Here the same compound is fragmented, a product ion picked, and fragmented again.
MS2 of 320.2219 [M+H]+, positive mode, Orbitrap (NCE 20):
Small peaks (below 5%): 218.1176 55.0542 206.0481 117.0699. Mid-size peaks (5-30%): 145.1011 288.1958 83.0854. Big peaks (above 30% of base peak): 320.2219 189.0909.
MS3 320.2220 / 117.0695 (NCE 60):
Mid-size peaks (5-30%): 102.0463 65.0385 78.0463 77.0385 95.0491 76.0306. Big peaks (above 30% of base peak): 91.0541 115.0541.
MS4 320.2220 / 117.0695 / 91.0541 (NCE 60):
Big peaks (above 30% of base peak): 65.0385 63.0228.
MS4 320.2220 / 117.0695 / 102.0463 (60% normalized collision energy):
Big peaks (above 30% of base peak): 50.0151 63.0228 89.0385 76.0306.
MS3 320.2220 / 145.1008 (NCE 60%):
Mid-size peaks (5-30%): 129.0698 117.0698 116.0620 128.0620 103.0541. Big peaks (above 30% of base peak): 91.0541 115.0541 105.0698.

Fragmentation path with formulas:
C19H30NO3+, minus C10H21NO3 gives C9H9+, minus C2H2 gives C7H7+
C19H30NO3+, minus C10H21NO3 gives C9H9+, minus CH3 gives C8H6+
C19H30NO3+, minus C8H17NO3 gives C11H13+
1. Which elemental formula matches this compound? C19H29NO3
2. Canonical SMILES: COCC(CC(C)C)NCC1CCCc2ccc(C(=O)O)cc21
